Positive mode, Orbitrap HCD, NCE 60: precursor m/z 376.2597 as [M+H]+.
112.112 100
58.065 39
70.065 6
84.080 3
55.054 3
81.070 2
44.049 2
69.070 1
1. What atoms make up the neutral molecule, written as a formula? C21H33N3O3
2. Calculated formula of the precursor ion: C21H34N3O3+
3. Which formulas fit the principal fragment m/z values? 112.112 C7H14N+; 84.080 C5H10N+; 70.065 C4H8N+; 58.065 C3H8N+
4. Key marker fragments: 84.080 = tetrahydropyridinium (piperidine type)
5. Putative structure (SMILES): COc1ccc(OC)c(CC(=O)N2CCN(CC3CCCCN3C)CC2)c1
